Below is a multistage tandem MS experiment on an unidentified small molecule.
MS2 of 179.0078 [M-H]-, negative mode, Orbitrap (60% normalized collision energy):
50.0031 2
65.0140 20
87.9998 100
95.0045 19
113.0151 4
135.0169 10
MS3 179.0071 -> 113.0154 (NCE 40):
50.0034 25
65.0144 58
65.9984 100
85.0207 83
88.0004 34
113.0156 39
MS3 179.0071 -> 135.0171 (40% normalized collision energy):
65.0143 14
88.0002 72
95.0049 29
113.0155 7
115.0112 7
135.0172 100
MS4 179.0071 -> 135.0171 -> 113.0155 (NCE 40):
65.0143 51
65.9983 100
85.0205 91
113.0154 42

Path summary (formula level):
C5H2F3N2O2- -(CF2O)-> C4H2FN2O-
C5H2F3N2O2- -(CO2)-> C4H2F3N2-
Formula	C5H3F3N2O2
Smiles	O=C(O)c1nc[nH]c1C(F)(F)F
